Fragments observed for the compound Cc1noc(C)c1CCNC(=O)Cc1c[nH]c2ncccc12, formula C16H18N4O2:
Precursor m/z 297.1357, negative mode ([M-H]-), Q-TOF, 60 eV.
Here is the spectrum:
FAINT:
82.0300 92.0526 211.0711
MODERATE:
94.0315 110.0624 142.0404 143.0615 196.0535
INTENSE:
117.0459 129.0461 131.0613 144.0569
